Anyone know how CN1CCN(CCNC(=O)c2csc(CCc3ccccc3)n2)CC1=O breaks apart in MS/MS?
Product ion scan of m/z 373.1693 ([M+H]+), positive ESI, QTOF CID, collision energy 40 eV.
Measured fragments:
intense (above 30% of base peak): [215.0643	216.0486	259.0906]
moderate (5-30%): [91.0547	168.0360	261.0863]
faint (below 5%): [72.0809	141.1028	218.0439]
Ion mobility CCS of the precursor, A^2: 195.8
